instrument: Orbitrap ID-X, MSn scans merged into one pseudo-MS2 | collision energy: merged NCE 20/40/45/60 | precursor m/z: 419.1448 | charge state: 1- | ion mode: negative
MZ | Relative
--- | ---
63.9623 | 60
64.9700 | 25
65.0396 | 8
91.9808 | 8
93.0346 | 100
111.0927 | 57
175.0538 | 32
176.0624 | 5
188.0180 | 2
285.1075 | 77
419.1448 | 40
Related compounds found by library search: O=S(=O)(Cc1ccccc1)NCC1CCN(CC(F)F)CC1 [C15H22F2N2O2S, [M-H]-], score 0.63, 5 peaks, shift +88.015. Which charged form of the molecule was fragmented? [M-H]-. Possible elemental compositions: C21H25FN2O4S (+0.4 ppm), C22H29O4PS (-0.8 ppm), C20H30ClFO4S (-4.0 ppm), C13H24N8O6S (-4.5 ppm); 93 CHNOPSFCl formulas within 5 ppm. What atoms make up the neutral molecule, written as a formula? C21H25FN2O4S. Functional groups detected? amide, sulfonamide, benzene ring, piperidine, aryl fluoride. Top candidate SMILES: O=C(COc1ccccc1)N1CCC(CNS(=O)(=O)Cc2cccc(F)c2)CC1.
